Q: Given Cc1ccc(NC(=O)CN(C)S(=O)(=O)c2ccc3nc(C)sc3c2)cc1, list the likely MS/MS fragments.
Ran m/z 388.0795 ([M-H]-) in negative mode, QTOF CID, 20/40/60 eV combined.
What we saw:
Dominant (30-100%): 211.985 148.023 388.079
Intermediate (5-30%): 241.011 177.048 217.044
Minor (0-5%): 281.005 202.021
Collision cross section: 199.1
